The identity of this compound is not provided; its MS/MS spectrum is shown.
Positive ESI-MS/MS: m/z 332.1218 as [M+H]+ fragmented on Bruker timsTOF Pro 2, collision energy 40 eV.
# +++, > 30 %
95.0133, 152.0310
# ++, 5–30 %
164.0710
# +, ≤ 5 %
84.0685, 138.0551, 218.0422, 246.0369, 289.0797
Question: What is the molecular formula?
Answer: C17H15F2N3O2
Question: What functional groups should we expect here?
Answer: amide; tertiary amine; nitrile; benzene ring; piperazine; furan; aryl fluoride
Question: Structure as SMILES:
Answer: N#Cc1cc(CN2CCN(C(=O)c3ccco3)CC2)c(F)cc1F
Question: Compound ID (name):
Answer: 2,4-difluoro-5-{[4-(furan-2-carbonyl)piperazin-1-yl]methyl}benzonitrile
